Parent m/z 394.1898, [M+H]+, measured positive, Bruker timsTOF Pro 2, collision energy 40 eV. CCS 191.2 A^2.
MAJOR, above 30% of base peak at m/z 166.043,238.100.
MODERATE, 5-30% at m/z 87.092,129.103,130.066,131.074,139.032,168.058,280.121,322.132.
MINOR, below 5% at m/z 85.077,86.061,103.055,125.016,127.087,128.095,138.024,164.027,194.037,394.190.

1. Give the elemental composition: C20H28ClN3O3
2. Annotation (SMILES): O=C(C)N1CCN(C(=O)CN2CC(c3ccccc3Cl)OCC2(C)C)CC1
